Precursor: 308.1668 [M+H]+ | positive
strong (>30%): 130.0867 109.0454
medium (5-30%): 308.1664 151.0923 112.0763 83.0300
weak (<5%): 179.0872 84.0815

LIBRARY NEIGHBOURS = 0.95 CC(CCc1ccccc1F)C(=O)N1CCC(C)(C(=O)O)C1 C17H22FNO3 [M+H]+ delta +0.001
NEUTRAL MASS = 307.1584
CANDIDATE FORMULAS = C17H22FNO3 (+3.7 ppm), C10H25N7S2 (-5.7 ppm), C12H25N3O4S (+9.6 ppm); 20 CHNOPSFCl formulas within 10 ppm
FORMULA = C17H22FNO3
GROUPS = carboxylic acid, amide, benzene ring, piperidine, aryl fluoride
SMILES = CC(CCc1ccccc1F)C(=O)N1CCC(C(=O)O)CC1
INSTRUMENT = Bruker timsTOF Pro 2
COLLISION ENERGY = 20/40/60 eV combined
